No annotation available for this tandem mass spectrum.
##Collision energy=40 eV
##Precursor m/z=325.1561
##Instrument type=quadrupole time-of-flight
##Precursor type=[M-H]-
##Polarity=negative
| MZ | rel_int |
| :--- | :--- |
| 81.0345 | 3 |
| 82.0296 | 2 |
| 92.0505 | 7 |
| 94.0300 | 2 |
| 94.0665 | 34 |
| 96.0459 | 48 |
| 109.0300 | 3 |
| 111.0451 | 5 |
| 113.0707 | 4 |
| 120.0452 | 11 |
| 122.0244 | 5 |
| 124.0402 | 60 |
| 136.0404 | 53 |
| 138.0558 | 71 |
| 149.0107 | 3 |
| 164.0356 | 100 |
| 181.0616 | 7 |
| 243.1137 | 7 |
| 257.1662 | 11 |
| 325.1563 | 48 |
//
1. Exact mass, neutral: 326.1630
2. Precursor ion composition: C19H21N2O3-
3. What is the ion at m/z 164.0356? C8H6NO3-
4. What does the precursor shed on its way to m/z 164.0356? C11H15N
5. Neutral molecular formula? C19H22N2O3
6. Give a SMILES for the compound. Cc1cc(O)cc(=O)n1CC(=O)NC1(C)CCCc2ccccc21
